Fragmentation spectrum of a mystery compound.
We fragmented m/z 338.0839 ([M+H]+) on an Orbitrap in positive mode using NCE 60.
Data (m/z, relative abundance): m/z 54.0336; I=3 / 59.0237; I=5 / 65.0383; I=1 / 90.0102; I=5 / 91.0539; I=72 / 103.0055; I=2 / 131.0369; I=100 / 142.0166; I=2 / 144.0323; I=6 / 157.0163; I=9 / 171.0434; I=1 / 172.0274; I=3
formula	C14H16ClN5OS
smiles	Cc1nn(C)c(C(=O)NNC(=S)NCc2ccccc2)c1Cl
